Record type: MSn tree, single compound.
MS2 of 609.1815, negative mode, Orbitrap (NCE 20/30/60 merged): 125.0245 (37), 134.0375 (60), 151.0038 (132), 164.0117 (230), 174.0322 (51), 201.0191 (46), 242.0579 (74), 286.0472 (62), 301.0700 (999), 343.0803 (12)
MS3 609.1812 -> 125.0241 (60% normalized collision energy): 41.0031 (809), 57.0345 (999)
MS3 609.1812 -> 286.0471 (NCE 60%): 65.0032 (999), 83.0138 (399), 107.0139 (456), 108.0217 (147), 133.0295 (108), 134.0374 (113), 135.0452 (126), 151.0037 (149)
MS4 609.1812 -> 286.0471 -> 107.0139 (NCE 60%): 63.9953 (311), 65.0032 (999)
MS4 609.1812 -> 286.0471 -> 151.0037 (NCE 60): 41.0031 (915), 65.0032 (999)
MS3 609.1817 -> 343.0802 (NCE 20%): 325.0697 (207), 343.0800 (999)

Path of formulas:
C28H33O15- -(C22H28O12)-> C6H5O3-
C28H33O15- -(C13H23O9)-> C15H10O6- -(C9H7O4)-> C6H3O2-
C28H33O15- -(C13H23O9)-> C15H10O6- -(C8H7O2)-> C7H3O4-
C28H33O15- -(C10H18O8)-> C18H15O7-
1. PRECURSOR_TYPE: [M-H]-
2. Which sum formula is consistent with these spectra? C28H34O15
3. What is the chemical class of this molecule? Flavonoid glycosides
4. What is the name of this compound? hesperidin
5. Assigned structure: COc1ccc(C2CC(=O)c3c(O)cc(OC4OC(COC5OC(C)C(O)C(O)C5O)C(O)C(O)C4O)cc3O2)cc1O
6. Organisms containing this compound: Citrus reticulata, Citrus deliciosa, among others
